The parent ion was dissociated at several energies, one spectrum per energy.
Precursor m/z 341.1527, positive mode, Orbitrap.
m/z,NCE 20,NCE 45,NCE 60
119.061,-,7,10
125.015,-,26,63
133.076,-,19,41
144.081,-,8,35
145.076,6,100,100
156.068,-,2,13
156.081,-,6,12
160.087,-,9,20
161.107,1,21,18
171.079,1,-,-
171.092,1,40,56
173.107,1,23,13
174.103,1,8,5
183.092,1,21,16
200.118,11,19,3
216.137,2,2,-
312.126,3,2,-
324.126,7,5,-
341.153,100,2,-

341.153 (C19H22ClN4+) is most intense at low collision energy but is overtaken by 145.076 (C9H9N2+) at high collision energy.
Adduct: [M+H]+
Formula: C19H21ClN4
Name: Liproxstatin-1
Smiles: Clc1cccc(CN=C2Nc3ccccc3NC23CCNCC3)c1
